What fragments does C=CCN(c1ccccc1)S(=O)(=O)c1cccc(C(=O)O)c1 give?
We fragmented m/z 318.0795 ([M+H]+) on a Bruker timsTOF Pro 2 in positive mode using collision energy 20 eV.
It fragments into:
strong (>30%): 132.081 [C9H10N+]
medium (5-30%): 126.094 133.090 [C9H11N+] 318.079 [C16H16NO4S+]
weak (<5%): 105.071 117.057 148.095
